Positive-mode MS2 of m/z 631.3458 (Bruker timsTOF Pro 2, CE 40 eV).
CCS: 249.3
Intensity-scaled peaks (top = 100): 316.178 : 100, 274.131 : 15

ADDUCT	[2M+H]+
FORMULA	C16H21N5O2
SMILES	CC(C)n1cnnc1C1CCN(C(=O)c2cncc(O)c2)CC1
